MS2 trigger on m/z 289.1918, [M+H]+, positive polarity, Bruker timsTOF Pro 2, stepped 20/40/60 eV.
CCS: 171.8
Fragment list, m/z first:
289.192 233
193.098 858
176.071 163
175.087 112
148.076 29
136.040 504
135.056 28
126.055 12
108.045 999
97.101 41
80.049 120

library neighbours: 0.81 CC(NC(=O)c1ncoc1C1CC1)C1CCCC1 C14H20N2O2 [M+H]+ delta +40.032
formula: C17H24N2O2
fragments: 193.098 C10H13N2O2+, 176.071 C10H10NO2+, 175.087 C10H11N2O+, 136.040 C7H6NO2+, 108.045 C6H6NO+, 97.101 C7H13+, 80.049 C5H6N+
smiles: c1c(C)cc(C(=O)N(C2CCC(C)CC2)C2CC2)nc1O
